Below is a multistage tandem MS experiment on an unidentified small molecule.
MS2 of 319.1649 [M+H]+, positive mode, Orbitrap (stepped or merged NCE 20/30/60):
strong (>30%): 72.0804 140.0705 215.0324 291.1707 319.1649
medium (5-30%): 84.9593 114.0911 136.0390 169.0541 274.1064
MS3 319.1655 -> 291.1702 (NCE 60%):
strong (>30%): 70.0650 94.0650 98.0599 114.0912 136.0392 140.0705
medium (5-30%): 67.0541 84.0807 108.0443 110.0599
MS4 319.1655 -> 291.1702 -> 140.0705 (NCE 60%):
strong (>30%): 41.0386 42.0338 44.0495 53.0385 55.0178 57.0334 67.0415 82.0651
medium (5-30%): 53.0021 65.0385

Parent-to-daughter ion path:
C17H23N2O4+ -(CO)-> C16H23N2O3+ -(C9H13NO)-> C7H10NO2+
What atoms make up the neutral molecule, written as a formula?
C17H22N2O4
Assigned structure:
C(C)COc1ccccc1N1C(=O)CC(N2CCOCC2)C1=O
